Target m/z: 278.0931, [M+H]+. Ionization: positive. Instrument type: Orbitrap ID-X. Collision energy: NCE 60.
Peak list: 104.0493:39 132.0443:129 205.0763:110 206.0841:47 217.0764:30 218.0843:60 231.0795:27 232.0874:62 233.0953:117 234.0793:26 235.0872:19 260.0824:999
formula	C16H11N3O2
class	Hydroxyindoles
name	INDIRUBIN-3'-MONOXIME
smiles	O=Nc1c(-c2c(O)[nH]c3ccccc23)[nH]c2ccccc12
